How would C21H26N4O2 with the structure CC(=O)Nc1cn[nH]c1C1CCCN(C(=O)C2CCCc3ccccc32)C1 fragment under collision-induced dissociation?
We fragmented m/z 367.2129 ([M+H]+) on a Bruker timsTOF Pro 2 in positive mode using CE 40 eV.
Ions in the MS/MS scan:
70.065 (35, C4H8N+), 91.054 (69, C7H7+), 129.070 (21, C10H9+), 131.086 (999, C10H11+), 133.077 (33, C8H9N2+), 138.103 (20, C7H12N3+), 140.082 (56, C6H10N3O+), 150.103 (90, C8H12N3+), 162.103 (21, C9H12N3+), 167.130 (158, C8H15N4+), 174.103 (27, C10H12N3+), 180.114 (91, C9H14N3O+), 191.130 (85, C10H15N4+), 192.114 (98, C10H14N3O+), 207.124 (24, C10H15N4O+), 209.141 (771, C10H17N4O+)
CCS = 185.2
